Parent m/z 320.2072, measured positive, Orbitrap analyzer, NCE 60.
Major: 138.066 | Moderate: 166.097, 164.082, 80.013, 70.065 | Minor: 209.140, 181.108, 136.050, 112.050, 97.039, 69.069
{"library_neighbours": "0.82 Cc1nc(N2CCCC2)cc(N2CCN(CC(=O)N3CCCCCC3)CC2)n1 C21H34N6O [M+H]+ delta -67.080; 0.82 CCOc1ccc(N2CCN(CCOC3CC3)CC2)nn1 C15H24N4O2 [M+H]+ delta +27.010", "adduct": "[M+H]+", "neutral_mass": "319.2008", "formula": "C16H25N5O2", "smiles": "CCOc1ccc(N2CCN(C(=O)NC3CCCC3)CC2)nn1"}
